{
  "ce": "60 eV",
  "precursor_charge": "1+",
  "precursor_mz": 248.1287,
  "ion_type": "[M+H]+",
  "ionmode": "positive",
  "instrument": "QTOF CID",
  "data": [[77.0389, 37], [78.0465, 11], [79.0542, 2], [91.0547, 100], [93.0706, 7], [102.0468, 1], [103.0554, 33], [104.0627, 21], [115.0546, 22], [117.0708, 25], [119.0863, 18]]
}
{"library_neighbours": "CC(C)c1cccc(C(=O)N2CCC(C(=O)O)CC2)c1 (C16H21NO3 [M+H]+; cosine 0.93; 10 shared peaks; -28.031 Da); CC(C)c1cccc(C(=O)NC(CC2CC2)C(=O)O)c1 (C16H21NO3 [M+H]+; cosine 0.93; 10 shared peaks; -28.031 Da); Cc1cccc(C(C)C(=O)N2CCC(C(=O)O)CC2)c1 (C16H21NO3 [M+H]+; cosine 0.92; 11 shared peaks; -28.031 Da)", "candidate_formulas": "C11H18FNO4 (-2.3 ppm), C14H17NO3 (+2.3 ppm), C8H18N5O2P (+6.5 ppm), C9H17F4NO2 (+7.6 ppm), C12H14FN5 (-7.7 ppm); 9 CHNOPSFCl formulas within 10 ppm", "formula": "C14H17NO3", "fragments": "103.0554 C8H7+, 91.0547 C7H7+, 77.0389 C6H5+", "diagnostic_ions": "91.0547 = benzyl/tropylium; 77.0389 = phenyl", "smiles": "Cc1ccc(CCNC(=O)C2CC2C(=O)O)cc1"}
